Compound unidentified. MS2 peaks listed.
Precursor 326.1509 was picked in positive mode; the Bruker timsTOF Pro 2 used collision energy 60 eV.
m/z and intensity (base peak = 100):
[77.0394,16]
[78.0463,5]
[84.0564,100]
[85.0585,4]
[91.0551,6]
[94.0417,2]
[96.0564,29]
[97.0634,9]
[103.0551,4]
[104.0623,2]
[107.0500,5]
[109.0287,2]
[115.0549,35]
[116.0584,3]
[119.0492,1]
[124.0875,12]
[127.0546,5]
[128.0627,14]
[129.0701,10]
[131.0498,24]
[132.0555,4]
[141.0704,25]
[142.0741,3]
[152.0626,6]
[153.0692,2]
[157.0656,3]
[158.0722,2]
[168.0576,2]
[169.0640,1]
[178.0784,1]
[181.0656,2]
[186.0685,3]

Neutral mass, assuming [M+H]+: 326.1509 - 1.0073 = 325.1436 Da.
The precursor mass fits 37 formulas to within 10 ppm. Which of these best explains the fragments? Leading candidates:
C15H20FN3O4 -0.5 ppm, 98%
C18H19N3O3 +3.0 ppm, 98%
C12H20N7O2P +6.2 ppm, 98%
C11H16FN9O2 +7.8 ppm, 99%
Coverage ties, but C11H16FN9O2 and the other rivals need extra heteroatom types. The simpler C18H19N3O3 is right (+3.0 ppm; RDBE 11).
Going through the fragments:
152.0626 C12H8+, loss of C6H12N3O3
141.0704 C11H9+, loss of C7H11N3O3
131.0498 C9H7O+, loss of C9H13N3O2
124.0875 C6H10N3+, loss of C12H10O3
115.0549 C9H7+, loss of C9H13N3O3
96.0564 C4H6N3+, loss of C14H14O3
91.0551 C7H7+, loss of C11H13N3O3
84.0564 C3H6N3+, loss of C15H14O3
77.0394 C6H5+, loss of C12H15N3O3; phenyl
For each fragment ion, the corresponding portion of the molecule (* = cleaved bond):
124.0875 *CC(*)Cn1cnc(C)n1
96.0564 *Cn1cnc(C)n1
84.0564 *n1cnc(C)n1
77.0394 *c1ccccc1
Our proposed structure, Cc1ncn(CC(O)COc2ccc(Oc3ccccc3)cc2)n1, matches the formula C18H19N3O3.
